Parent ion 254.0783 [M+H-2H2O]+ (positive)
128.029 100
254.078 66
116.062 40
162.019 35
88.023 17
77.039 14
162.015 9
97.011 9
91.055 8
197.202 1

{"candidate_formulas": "C11H16F5NS (-0.7 ppm), C11H19N3O2S2 (+1.0 ppm), C10H16ClN5O3 (-7.0 ppm), C15H15NO5 (-9.9 ppm); 37 CHNOPSFCl formulas within 10 ppm", "formula": "C11H19N3O2S2", "precursor_ion": "C11H16N3S2+", "smiles": "CCNc1nnc(SCC(O)CC2(O)CCC2)s1", "instrument": "Bruker timsTOF Pro 2", "collision_energy": "40 eV", "ccs": "156.5"}
